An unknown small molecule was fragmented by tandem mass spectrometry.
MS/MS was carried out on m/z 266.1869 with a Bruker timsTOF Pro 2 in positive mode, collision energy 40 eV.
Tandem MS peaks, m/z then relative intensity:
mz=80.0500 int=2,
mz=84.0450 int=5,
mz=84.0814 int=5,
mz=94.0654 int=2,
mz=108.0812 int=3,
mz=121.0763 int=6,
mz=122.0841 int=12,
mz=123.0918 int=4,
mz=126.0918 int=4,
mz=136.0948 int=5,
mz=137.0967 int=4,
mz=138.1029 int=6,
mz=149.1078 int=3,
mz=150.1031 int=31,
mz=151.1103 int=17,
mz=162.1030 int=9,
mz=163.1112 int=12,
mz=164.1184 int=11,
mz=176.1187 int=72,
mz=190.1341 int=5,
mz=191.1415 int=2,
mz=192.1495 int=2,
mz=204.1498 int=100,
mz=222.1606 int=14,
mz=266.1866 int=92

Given [M+H]+, one obtains M = 266.1869 - 1.0073 = 265.1796 Da.
Candidates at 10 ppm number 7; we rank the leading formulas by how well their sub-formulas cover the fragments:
C14H23N3O2 +2.2 ppm, 98%
C7H20FN9O +8.1 ppm, 93%
C11H24FN3O3 -2.1 ppm, 6%
C9H24ClN7 +5.5 ppm, 6%
C7H23N9S -0.3 ppm, 1%
Highest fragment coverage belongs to C14H23N3O2, which deviates by +2.2 ppm and has RDBE 5.
Taking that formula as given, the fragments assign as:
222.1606 C12H20N3O+, loss of C2H4O
204.1498 C12H18N3+, loss of C2H6O2
176.1187 C10H14N3+, loss of C4H10O2
150.1031 C8H12N3+, loss of C6H12O2
122.0841 C7H10N2+, loss of C7H14NO2
Pieces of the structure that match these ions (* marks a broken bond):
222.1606 *OC1CCCN(c2cc(C)nc(CC)n2)C1
204.1498 *C1CCCN(c2cc(C)nc(CC)n2)C1
122.0841 *c1cc(C)nc(CC)n1
The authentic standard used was 2-{[1-(2-ethyl-6-methylpyrimidin-4-yl)piperidin-3-yl]oxy}ethan-1-ol, C14H23N3O2, SMILES CCc1nc(C)cc(N2CCCC(OCCO)C2)n1.
